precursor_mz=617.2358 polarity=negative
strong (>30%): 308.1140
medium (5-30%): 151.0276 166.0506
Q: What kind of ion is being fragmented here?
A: [2M-H]-
Q: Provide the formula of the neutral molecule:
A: C15H19NO6
Q: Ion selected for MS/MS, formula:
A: C30H37N2O12-
Q: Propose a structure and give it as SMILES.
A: COc1ccc(O)c(C(=O)NCC2(C(=O)O)CCOCC2)c1
Q: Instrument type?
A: Bruker timsTOF Pro 2
Q: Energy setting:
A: 20/40/60 eV combined
Q: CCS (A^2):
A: 236.9
